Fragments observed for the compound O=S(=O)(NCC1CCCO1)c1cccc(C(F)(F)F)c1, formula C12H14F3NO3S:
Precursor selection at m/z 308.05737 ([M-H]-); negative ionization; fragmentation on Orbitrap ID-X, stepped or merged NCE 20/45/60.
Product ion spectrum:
63.96185 ... 11 (O2S-); 64.96967 ... 18 (HO2S-);
145.02624 ... 10 (C7H4F3-); 160.03710 ... 73;
164.03802 ... 4 (C5H10NO3S-); 208.98794 ... 8;
244.09462 ... 5; 308.05736 ... 100 (C12H13F3NO3S-)
